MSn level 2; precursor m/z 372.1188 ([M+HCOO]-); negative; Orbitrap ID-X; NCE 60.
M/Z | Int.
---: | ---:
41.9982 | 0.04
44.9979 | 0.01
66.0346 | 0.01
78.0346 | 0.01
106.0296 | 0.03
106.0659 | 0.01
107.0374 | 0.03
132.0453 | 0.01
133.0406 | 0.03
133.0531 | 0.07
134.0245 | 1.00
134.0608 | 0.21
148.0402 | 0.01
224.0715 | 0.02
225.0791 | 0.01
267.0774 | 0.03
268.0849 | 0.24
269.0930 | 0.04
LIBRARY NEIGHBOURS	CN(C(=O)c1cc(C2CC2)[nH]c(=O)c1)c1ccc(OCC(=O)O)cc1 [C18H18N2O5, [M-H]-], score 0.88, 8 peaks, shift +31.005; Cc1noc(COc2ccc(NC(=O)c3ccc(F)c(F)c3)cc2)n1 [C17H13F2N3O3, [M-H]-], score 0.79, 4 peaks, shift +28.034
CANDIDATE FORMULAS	C18H18FN3S (+0.2 ppm), C8H16F3N9S (+1.4 ppm), C17H17N3O4 (-4.0 ppm); 27 CHNOPSFCl formulas within 5 ppm
FORMULA	C17H17N3O4
FRAGMENTS	268.0849 C15H12N2O3-; 134.0608 C8H8NO-; 134.0245 C7H4NO2-; 133.0531 C8H7NO-; 41.9982 CNO-
RDBE	11
GROUPS	amide; benzene ring; pyridine
SMILES	NC(=O)COc1ccc(NC(=O)c2cc(C3CC3)[nH]c(=O)c2)cc1
